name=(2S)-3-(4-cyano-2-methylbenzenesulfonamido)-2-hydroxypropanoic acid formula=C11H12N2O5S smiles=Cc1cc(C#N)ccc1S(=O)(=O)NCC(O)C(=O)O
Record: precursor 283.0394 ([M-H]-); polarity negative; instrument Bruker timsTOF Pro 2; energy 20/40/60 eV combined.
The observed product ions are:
77.964 5
130.052 8
131.061 96
132.044 4
163.019 3
163.025 7
195.023 100
237.029 4
283.038 21
Ion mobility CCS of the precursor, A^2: 157.0
